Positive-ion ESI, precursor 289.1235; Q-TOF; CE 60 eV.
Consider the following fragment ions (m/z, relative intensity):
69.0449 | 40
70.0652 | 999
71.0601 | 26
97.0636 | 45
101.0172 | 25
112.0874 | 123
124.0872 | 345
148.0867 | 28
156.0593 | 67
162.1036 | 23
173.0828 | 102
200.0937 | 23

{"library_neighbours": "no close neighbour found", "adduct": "[M+H]+", "neutral_mass": "288.1157", "formula": "C13H16N6S", "precursor_ion": "C13H17N6S+", "fragments": "156.0593 C6H10N3S+, 124.0872 C6H10N3+, 112.0874 C5H10N3+", "smiles": "S(Cc1nnc(CC)n1C)c1nnc(C)c(C)c1C#N"}
